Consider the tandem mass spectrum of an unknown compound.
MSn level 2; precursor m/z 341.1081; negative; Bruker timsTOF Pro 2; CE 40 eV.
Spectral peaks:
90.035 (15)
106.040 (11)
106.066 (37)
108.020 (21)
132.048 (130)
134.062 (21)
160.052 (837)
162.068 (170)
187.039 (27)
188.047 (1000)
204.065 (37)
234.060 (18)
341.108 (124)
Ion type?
[M-H]-
What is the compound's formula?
C17H18N4O2S
Annotation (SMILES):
Cc1[nH]c2ccnn2c(=O)c1CC(=O)NC1CCCc2sccc21
